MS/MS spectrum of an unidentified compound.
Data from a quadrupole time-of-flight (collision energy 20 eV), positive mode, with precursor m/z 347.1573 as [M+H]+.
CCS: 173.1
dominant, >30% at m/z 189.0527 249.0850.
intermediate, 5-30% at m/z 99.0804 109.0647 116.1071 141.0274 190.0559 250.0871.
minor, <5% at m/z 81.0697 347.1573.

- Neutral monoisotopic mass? 346.1504
- Formula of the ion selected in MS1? C16H22F3N2O3+
- Peak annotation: 249.0850 C10H12F3N2O2+; 189.0527 C9H8F3O+; 116.1071 C6H14NO+; 109.0647 C7H9O+; 99.0804 C6H11O+
- Assignment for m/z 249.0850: C10H12F3N2O2+
- The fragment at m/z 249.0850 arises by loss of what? C6H10O
- Formula: C16H21F3N2O3
- Note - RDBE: 6
- What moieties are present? methoxy; urea; benzene ring; trifluoromethyl
- Name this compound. 1-(4-methyloxan-4-yl)-3-[2,2,2-trifluoro-1-(4-methoxyphenyl)ethyl]urea
- Candidate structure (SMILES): COc1ccc(C(NC(=O)NC2(C)CCOCC2)C(F)(F)F)cc1
